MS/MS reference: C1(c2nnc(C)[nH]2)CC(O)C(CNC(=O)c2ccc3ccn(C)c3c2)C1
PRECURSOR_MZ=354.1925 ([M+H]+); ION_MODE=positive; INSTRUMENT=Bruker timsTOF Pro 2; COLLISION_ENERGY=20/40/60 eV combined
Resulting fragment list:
77.0390 / 2 C6H5+
103.0547 / 7
128.0499 / 2 C9H6N+
130.0657 / 36 C9H8N+
158.0607 / 100 C10H8NO+
162.1033 / 8 C9H12N3+
179.1301 / 4 C9H15N4+
336.1832 / 13 C19H22N5O+
354.1936 / 8 C19H24N5O2+
